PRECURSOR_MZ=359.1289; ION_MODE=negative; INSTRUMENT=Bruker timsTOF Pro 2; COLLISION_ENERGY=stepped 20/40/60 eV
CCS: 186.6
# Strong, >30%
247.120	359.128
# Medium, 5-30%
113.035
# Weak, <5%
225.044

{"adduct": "[M-H]-", "neutral_mass": "360.1353", "candidate_formulas": "C11H21ClN10S (+0.5 ppm), C18H21ClN4O2 (+2.4 ppm), C18H20F4O3 (+3.7 ppm); 92 CHNOPSFCl formulas within 10 ppm", "formula": "C18H21ClN4O2", "fragments": "247.120 C12H15N4O2-, 113.035 C4H5N2O2-", "groups": "amide, benzene ring, pyrazole, aryl chloride", "smiles": "CC(NC(=O)c1ccccc1Cl)C(=O)NC1CCCc2c1cnn2C"}
